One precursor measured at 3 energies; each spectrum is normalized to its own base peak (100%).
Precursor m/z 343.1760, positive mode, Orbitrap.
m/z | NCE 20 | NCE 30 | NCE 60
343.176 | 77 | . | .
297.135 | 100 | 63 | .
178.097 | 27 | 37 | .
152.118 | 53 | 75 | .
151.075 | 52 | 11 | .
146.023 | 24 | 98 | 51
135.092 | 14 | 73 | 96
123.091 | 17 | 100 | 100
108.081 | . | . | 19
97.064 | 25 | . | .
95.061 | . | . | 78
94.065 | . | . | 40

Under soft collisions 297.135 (C16H17N4O2+) leads; under hard collisions 123.091 (C7H11N2+) leads.
1. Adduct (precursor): [M+H]+
2. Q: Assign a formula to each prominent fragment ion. 297.135 C16H17N4O2+, 178.097 C9H12N3O+, 152.118 C8H14N3+, 151.075 C9H11O2+, 146.023 C8H4NO2+, 135.092 C8H11N2+, 123.091 C7H11N2+, 108.081 C7H10N+
3. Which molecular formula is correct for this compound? C18H22N4O3
4. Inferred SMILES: CCOC(=O)c1ccc(NC(=O)N2CCC(c3cnn(C)c3)C2)cc1
